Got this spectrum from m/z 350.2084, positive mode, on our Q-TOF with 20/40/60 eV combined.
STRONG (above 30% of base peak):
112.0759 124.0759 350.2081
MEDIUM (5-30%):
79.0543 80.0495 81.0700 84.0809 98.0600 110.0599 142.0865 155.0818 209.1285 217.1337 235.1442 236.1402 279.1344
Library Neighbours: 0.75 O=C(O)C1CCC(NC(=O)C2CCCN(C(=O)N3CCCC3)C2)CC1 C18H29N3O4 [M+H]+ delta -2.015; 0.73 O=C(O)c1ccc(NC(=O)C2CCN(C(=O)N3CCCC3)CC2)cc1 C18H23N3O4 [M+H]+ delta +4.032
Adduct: [M+H]+
Neutral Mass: 349.2002
Formula: C18H27N3O4
Fragments: 279.1344 C14H19N2O4+, 124.0759 C7H10NO+, 112.0759 C6H10NO+
Groups: carboxylic acid; amide; urea; piperidine; pyrrolidine
Smiles: O=C(O)C1CC2CCC1N2C(=O)C1CCN(C(=O)N2CCCC2)CC1
Name: 7-[1-(pyrrolidine-1-carbonyl)piperidine-4-carbonyl]-7-azabicyclo[2.2.1]heptane-2-carboxylic acid
